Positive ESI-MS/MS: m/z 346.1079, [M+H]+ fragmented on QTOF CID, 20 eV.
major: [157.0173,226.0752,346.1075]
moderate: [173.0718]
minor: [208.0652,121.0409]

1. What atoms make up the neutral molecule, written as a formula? C16H16ClN5O2
2. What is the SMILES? Cc1c(Cl)c(C(=O)N2CCC(Oc3ccc(C#N)cn3)C2)nn1C
